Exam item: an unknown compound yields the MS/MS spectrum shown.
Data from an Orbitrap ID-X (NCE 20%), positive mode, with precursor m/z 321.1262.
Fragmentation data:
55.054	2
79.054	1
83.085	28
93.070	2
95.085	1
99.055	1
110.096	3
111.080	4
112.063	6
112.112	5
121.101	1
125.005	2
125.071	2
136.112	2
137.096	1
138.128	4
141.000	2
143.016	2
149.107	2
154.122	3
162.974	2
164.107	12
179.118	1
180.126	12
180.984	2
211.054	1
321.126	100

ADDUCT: [M+H]+
FORMULA: C16H20N2O3S
SMILES: Cc1c(C2CCCCC2)noc1NS(=O)(=O)c1ccccc1
